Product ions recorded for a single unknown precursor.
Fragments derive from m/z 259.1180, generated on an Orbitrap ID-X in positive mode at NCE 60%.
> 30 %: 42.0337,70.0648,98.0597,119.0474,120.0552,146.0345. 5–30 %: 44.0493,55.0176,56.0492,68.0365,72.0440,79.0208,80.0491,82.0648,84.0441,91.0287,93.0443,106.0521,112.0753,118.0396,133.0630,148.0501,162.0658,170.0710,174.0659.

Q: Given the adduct [M+H]+, what is the neutral mass? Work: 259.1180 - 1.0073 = 258.1107 Da.
There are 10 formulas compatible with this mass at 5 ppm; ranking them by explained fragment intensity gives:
C13H14N4O2 -3.7 ppm, 99%
C8H15ClN8 -0.4 ppm, 50%
C8H14F4N4O +1.4 ppm, 50%
Checked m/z 98.0597 again - fits C5H8NO+ under C13H14N4O2, nothing fits under C8H15ClN8.
On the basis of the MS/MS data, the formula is C13H14N4O2 (-3.7 ppm; 9 rings and double bonds).
What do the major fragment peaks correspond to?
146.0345 C7H4N3O+, loss of C6H11NO
120.0552 C6H6N3+, loss of C7H9NO2
119.0474 C6H5N3+, loss of C7H10NO2
98.0597 C5H8NO+, loss of C8H7N3O
70.0648 C4H8N+, loss of C9H7N3O2
Cleavage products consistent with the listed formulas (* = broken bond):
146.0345 *C(=O)c1cnn2ccncc12
120.0552 *c1cnn2ccncc12
119.0474 *c1cnn2ccncc12
The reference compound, O=C(c1cnn2ccncc12)N1CCOCC12CC2, has the formula C13H14N4O2.
